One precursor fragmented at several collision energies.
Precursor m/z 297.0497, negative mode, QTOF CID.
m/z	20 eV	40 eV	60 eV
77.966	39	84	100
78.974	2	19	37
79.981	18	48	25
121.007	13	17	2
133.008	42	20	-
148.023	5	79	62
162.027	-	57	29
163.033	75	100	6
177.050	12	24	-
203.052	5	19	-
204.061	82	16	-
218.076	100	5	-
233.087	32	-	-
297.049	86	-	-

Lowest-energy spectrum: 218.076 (C11H12N3S-) on top. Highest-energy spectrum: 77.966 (NO2S-) on top.
{"adduct": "[M-H]-", "fragments": "218.076 C11H12N3S-; 204.061 C10H10N3S-; 203.052 C10H9N3S-; 177.050 C9H9N2S-; 163.033 C8H7N2S-; 162.027 C8H6N2S-; 148.023 C8H6NS-; 133.008 C3H5N2O2S-", "formula": "C11H14N4O2S2", "smiles": "Cc1cccc2sc(N3CC(NS(N)(=O)=O)C3)nc12"}
